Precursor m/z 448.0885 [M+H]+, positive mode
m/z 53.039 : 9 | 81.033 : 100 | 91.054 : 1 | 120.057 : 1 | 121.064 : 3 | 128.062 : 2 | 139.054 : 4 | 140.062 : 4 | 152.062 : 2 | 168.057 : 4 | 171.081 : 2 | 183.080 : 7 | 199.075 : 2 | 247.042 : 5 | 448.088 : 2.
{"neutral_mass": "447.0810", "formula": "C21H21NO6S2", "smiles": "COc1ccc(-c2ccc(S(=O)(=O)N3CC(S(=O)(=O)Cc4ccco4)C3)cc2)cc1", "instrument": "Orbitrap ID-X, MSn scans merged into one pseudo-MS2", "collision_energy": "merged NCE 15/20/40/60"}
